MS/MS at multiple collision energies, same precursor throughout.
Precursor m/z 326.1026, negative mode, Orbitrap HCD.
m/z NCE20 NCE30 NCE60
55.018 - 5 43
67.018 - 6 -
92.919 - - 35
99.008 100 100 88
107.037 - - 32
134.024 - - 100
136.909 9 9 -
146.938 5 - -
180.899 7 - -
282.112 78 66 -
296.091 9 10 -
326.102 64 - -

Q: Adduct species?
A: [M-H]-
Q: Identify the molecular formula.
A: C18H17NO5
Q: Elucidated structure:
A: COc1ccccc1Oc1ccc(N2CC(C(=O)O)CC2=O)cc1
Q: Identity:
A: 1-[4-(2-methoxyphenoxy)phenyl]-5-oxopyrrolidine-3-carboxylic acid
